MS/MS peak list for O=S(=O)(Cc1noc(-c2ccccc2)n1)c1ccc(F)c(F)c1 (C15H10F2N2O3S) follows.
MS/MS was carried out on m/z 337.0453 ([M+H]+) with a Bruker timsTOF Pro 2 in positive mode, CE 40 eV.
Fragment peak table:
strong (>30%): 105.0341
medium (5-30%): 77.0391 [C6H5+] 129.0580 160.0638 160.9875 [C6H3F2OS+]
weak (<5%): 132.9923 159.0560
